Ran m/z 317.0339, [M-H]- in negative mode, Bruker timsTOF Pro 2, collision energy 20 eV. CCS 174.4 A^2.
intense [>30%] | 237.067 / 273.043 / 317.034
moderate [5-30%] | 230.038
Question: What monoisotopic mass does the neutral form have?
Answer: 318.0407
Question: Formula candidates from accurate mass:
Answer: C15H11ClN2O4 (+1.4 ppm), C7H16Cl2N6O2S (-6.5 ppm), C14H14ClF2O2P (+7.5 ppm), C8H16ClN2O7P (+8.8 ppm); 85 CHNOPSFCl formulas within 10 ppm
Question: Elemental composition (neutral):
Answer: C15H11ClN2O4
Question: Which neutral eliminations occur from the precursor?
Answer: CO2 (carbon dioxide) to 273.043
Question: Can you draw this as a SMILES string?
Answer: NC(=O)c1cccc(C(=O)Nc2ccc(Cl)c(C(=O)O)c2)c1
Question: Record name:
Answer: 5-(3-carbamoylbenzamido)-2-chlorobenzoic acid
